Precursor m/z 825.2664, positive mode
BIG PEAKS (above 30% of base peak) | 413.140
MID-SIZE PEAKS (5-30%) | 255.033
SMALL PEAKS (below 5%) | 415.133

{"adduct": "[2M+H]+", "formula": "C21H21ClN4O3", "rdbe": "13", "instrument": "Bruker timsTOF Pro 2", "collision_energy": "60 eV", "ccs": "285.3"}
